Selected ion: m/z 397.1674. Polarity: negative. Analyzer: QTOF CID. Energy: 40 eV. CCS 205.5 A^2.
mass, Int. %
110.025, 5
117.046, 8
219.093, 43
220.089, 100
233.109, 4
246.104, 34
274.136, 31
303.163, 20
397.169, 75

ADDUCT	[M-H]-
CANDIDATE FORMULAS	C24H22N4O2 (+1.0 ppm), C16H23F5N4O2 (+1.4 ppm), C16H32ClN2O5P (+2.4 ppm), C15H28ClF5N2O2 (-3.2 ppm), C19H28ClFN4S (+9.9 ppm); 105 CHNOPSFCl formulas within 10 ppm
FORMULA	C24H22N4O2
PRECURSOR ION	C24H21N4O2-
FRAGMENTS	246.104 C16H12N3-, 220.089 C14H10N3-, 219.093 C15H11N2-
GROUPS	amide; benzene ring; piperidine; furan; pyrimidine
SMILES	O=C(c1ccco1)N1CCC(Nc2nc(-c3ccccc3)nc3ccccc23)CC1
NAME	N-[1-(furan-2-carbonyl)piperidin-4-yl]-2-phenylquinazolin-4-amine
